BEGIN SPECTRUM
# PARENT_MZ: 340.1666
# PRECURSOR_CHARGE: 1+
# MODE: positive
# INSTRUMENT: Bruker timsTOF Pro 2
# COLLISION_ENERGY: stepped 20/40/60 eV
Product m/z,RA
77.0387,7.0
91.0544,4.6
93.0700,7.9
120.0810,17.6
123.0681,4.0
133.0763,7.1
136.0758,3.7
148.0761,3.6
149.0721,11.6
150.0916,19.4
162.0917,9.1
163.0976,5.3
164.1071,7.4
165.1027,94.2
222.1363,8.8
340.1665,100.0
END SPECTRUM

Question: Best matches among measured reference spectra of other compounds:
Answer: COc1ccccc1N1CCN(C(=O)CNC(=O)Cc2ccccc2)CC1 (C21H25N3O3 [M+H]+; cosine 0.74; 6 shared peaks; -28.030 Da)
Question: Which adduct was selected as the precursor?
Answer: [M+H]+
Question: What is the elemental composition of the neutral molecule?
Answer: C19H21N3O3
Question: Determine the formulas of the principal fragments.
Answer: 222.1363 C12H18N2O2+, 165.1027 C9H13N2O+, 162.0917 C10H12NO+, 150.0916 C9H12NO+, 149.0721 C8H9N2O+, 133.0763 C8H9N2+, 120.0810 C8H10N+, 93.0700 C7H9+
Question: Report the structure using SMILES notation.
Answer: COc1c(C)cnc(CNC(=O)C(C)Oc2ccccc2C#N)c1C
